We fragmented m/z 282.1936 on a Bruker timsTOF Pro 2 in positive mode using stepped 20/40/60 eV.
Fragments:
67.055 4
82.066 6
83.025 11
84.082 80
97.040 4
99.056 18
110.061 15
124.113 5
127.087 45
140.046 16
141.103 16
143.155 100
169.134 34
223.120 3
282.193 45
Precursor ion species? [M+H]+. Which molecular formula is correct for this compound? C13H23N5O2. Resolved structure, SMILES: Cc1noc(CNC(=O)N2CCC(NC(C)C)CC2)n1.
